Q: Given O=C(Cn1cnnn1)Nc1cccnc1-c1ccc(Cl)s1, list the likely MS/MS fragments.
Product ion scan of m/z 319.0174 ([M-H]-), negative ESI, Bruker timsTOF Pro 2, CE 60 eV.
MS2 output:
81.9755 8
94.9836 5
129.0455 2
141.0461 65
172.0103 100
173.0177 28
Ion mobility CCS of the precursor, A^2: 166.8
